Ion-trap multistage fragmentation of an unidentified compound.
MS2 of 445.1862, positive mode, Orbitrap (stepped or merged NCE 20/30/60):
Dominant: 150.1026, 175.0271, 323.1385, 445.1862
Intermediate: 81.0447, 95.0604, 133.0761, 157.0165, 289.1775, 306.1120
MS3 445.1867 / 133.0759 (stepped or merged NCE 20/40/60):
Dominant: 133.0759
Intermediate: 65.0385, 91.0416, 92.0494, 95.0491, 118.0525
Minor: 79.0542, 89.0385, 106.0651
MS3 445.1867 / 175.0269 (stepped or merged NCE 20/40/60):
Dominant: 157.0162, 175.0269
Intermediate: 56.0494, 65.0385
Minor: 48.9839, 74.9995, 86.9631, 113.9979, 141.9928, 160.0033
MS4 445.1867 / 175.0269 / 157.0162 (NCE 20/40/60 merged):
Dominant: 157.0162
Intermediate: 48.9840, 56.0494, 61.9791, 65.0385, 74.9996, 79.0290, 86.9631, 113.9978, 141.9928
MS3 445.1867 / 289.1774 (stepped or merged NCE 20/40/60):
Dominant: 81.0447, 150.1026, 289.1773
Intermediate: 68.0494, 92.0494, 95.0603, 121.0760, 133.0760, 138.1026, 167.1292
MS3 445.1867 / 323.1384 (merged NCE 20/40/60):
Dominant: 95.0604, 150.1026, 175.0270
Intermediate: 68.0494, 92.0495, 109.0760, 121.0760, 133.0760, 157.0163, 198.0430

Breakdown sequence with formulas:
C20H26ClN8O2+, minus C12H17ClN6O2 gives C8H9N2+
C20H26ClN8O2+, minus C6H5ClN2O gives C14H21N6O+
C20H26ClN8O2+, minus C6H6N2O gives C14H20ClN6O+
adduct	[M+H]+
formula	C20H25ClN8O2
smiles	CCc1n[nH]c(C(=O)N2CC(NC(=O)CCc3cn[nH]c3)C(c3cnn(C)c3)C2)c1Cl
